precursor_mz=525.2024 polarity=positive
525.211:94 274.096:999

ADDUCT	[2M+Na]+
FORMULA	C15H13N3O
FRAGMENTS	274.096 C15H13N3NaO+
INSTRUMENT	Bruker timsTOF Pro 2
COLLISION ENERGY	20/40/60 eV combined
CCS	211.9
